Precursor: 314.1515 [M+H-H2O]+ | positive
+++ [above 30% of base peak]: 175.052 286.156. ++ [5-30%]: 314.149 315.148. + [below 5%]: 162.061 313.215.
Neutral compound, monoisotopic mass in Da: 331.1532. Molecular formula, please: C17H21N3O4. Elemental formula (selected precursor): C17H20N3O3+. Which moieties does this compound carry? carboxylic acid; amide; benzene ring; imidazole. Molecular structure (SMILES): N(CC1(C(=O)O)CCCCC1)C(=O)c1ccc2[nH]c(=O)n(C)c2c1. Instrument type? Bruker timsTOF Pro 2. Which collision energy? 20 eV. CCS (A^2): 177.4.
